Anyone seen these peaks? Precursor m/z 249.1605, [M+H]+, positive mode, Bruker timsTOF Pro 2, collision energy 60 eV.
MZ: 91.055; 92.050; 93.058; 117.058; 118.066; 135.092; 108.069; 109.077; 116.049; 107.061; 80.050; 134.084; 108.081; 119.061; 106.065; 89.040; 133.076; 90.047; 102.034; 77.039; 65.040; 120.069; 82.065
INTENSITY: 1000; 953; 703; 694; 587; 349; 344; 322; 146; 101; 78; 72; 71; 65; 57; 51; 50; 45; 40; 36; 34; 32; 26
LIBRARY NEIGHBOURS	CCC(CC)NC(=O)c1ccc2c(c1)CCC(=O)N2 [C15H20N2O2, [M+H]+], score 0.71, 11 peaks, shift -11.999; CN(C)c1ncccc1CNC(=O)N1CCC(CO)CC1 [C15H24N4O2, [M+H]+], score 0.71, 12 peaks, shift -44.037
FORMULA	C14H20N2O2
PRECURSOR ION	C14H21N2O2+
FRAGMENTS	135.092 C8H11N2+, 118.066 C8H8N+, 117.058 C8H7N+, 116.049 C8H6N+, 109.077 C6H9N2+, 108.069 C6H8N2+, 93.058 C6H7N+, 92.050 C6H6N+
GROUPS	amide, alcohol, aniline nitrogen, benzene ring
SMILES	CC(O)C(=O)Nc1cccc(NC2CCCC2)c1
